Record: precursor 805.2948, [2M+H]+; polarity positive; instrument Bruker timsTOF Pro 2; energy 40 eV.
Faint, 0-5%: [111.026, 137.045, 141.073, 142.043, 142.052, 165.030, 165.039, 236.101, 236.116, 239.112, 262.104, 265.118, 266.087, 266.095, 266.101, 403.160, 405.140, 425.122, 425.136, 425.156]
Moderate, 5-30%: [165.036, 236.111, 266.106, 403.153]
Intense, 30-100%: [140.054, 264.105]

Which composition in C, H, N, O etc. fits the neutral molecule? C21H26N2O2S2
Identify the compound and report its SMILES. CCCC(NC(=O)c1csc2c1CCCC2)C(=O)N1CCc2sccc2C1
